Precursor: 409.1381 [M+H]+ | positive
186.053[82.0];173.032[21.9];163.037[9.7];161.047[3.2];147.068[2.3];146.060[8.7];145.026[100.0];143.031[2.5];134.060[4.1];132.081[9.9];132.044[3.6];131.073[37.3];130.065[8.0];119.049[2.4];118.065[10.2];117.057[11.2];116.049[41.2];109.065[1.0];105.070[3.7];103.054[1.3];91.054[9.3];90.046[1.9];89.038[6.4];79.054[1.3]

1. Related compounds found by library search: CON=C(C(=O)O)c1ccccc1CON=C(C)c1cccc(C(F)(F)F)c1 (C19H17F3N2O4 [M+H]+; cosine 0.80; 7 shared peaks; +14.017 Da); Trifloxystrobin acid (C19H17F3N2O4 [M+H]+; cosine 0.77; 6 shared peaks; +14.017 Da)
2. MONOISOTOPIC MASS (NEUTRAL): 408.1297
3. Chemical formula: C20H19F3N2O4
4. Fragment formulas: 186.053 C9H7F3N+, 145.026 C7H4F3+, 116.049 C8H6N+
5. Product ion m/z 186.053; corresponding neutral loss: C11H13NO4
6. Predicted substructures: ester; methoxy; benzene ring; trifluoromethyl
7. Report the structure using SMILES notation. FC(F)(F)c1cccc(C(C)=NOCc2ccccc2C(=NOC)C(=O)OC)c1
8. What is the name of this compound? Trifloxystrobin
9. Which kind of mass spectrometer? Orbitrap ID-X
10. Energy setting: NCE 60%
